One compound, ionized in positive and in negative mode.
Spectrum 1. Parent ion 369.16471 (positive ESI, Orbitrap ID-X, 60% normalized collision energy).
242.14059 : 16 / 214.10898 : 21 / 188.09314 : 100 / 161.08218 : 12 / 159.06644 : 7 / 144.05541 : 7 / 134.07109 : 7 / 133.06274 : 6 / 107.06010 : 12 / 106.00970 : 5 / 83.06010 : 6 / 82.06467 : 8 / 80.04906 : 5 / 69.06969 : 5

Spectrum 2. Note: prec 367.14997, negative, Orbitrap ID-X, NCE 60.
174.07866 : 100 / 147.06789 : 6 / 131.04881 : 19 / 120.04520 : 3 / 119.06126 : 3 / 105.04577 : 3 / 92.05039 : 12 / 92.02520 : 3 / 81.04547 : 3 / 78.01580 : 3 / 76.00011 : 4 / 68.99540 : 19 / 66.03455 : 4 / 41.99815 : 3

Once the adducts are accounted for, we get 368.1574 from 369.16471 as [M+H]+; 368.1572 from 367.14997 as [M-H]-.
- State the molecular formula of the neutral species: C16H19F3N6O
- What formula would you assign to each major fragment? from the [M-H]- precursor, 174.07866 C8H8N5-, 147.06789 C7H7N4-, 92.05039 C6H6N-, 76.00011 C2F2N-, 68.99540 CF3-
- What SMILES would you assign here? Cn1nccc1-c1ccc(N2CCC(C(=O)NCC(F)(F)F)CC2)nn1
